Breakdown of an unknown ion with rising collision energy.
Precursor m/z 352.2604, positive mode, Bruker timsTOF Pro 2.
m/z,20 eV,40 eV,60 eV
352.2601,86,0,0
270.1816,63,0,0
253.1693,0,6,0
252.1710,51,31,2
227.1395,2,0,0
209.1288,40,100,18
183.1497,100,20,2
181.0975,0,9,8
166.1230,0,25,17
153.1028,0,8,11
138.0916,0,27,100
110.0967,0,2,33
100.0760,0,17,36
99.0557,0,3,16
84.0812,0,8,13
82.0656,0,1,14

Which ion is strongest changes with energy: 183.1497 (C10H19N2O+) at the low end, 138.0916 (C8H12NO+) at the high end.
1. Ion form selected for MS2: [M+H]+
2. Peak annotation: 270.1816 C13H24N3O3+, 252.1710 C13H22N3O2+, 209.1288 C11H17N2O2+, 183.1497 C10H19N2O+, 166.1230 C10H16NO+, 153.1028 C8H13N2O+, 138.0916 C8H12NO+, 110.0967 C7H12N+
3. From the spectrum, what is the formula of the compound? C19H33N3O3
4. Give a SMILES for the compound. O=C(NCCOC1CCCCC1)N1CCC(N2CCCCC2=O)CC1
